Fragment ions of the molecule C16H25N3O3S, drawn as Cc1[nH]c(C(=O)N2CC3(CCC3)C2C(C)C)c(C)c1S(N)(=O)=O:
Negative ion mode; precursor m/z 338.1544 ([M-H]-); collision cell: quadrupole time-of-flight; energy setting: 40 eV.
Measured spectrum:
strong (>30%): 77.9646 [NO2S-] 94.0653 [C6H8N-] 231.1504 [C14H19N2O-] 259.1810 [C16H23N2O-]
medium (5-30%): 310.1223 [C14H20N3O3S-] 338.1547 [C16H24N3O3S-]
